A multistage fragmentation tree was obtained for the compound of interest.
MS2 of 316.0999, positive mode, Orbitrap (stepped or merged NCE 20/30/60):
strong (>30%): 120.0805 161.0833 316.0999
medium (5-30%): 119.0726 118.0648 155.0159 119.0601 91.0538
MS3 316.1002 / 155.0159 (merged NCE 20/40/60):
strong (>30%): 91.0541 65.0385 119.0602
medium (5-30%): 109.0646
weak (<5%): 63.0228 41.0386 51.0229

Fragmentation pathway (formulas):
C17H18NO3S+, minus C10H11NO gives C7H7O2S+
What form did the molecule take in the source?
[M+H]+
Give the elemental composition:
C17H17NO3S
Proposed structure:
C1Cc2ccccc2N1C(=O)CS(=O)(=O)c1ccc(C)cc1
